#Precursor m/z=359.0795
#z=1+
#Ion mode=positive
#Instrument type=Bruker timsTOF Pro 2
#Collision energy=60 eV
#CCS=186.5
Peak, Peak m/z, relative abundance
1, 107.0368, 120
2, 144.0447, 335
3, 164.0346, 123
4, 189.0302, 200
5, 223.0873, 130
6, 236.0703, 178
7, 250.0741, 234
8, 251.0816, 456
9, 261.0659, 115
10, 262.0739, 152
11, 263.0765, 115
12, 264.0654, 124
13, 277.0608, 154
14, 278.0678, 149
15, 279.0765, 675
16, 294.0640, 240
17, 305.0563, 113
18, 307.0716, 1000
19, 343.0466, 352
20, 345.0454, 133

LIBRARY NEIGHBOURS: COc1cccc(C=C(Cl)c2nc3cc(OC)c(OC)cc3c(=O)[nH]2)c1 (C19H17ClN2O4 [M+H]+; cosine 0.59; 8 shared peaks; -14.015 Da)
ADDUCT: [M+H]+
FORMULA: C18H15ClN2O4
PRECURSOR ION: C18H16ClN2O4+
FRAGMENTS: 343.0466 C17H12ClN2O4+; 307.0716 C17H11N2O4+; 279.0765 C16H11N2O3+
NAME: 2-[1-chloro-2-(4-hydroxyphenyl)ethenyl]-6,7-dimethoxy-3,4-dihydroquinazolin-4-one
SMILES: c1cc(O)ccc1C=C(Cl)c1nc2cc(OC)c(OC)cc2c(=O)[nH]1
